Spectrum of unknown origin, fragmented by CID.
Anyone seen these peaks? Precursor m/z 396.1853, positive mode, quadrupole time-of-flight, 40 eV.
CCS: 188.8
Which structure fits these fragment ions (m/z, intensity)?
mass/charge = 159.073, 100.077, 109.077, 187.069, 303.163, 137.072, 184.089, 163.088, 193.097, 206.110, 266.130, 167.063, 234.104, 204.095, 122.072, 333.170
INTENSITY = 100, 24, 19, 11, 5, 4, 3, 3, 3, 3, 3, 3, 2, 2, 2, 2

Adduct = [M+H]+
Neutral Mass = 395.1769
Precursor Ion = C18H24F2N5O3+
Fragments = 187.069 C8H9F2N2O+; 159.073 C7H9F2N2+; 100.077 C5H10NO+
Formula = C18H23F2N5O3
Groups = amide, pyrazole
Smiles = Cc1nn(C(F)F)c(C)c1CC(=O)NC1(c2nc(C3CC3)no2)CCOCC1
